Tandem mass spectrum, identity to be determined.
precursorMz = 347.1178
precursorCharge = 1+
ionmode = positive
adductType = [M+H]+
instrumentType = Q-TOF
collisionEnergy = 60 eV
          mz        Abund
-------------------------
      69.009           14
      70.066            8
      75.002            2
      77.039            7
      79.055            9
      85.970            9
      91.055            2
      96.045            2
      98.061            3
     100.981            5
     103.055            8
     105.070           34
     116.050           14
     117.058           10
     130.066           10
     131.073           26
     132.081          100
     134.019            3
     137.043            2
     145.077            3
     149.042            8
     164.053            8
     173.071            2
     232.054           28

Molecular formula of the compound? C16H18N4O3S
Tentative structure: Cc1cc(C)cc(-c2nnc(NC(=O)N3CCC(C(=O)O)C3)s2)c1
